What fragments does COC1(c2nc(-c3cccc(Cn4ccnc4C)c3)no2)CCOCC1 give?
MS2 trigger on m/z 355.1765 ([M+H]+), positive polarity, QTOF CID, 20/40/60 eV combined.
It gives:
≤ 5 %	132.045 198.103
5–30 %	85.065 [C5H9O+] 89.039 [C7H5+] 115.076 [C6H11O2+] 116.050 159.056 [C9H7N2O+]
> 30 %	273.124 [C15H17N2O3+] 355.177 [C19H23N4O3+]
CCS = 196.9
